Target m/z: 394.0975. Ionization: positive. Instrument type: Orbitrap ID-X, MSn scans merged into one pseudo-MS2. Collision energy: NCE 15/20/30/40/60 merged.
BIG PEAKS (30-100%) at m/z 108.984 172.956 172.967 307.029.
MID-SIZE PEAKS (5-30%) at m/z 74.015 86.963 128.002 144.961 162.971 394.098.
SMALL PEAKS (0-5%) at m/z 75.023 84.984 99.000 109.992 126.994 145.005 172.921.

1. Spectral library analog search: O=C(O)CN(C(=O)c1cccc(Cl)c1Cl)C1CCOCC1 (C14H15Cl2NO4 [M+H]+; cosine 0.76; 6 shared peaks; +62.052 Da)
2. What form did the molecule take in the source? [M+H]+
3. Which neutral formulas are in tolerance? C14H18F3N5OS2 (-0.7 ppm), C20H21Cl2NO3 (+1.0 ppm), C15H20FNO8S (+2.2 ppm), C16H13F6N3O2 (-2.5 ppm), C10H18ClF6N3O4 (+3.1 ppm); 88 CHNOPSFCl formulas within 5 ppm
4. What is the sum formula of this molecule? C20H21Cl2NO3
5. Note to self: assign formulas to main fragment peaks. 307.029 C16H13Cl2O2+, 172.956 C7H3Cl2O+, 162.971 C6H5Cl2O+, 144.961 C6H3Cl2+, 126.994 C6H4ClO+, 108.984 C6H2Cl+, 74.015 C6H2+
6. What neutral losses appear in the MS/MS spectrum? C4H9NO (morpholine) to 307.029
7. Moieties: ester; tertiary amine; benzene ring; morpholine; aryl chloride
8. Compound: 2,5-dimethyl-4-(morpholin-4-ylmethyl)phenyl 2,4-dichlorobenzoate
9. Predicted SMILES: c1cc(Cl)cc(Cl)c1C(=O)Oc1cc(C)c(CN2CCOCC2)cc1C
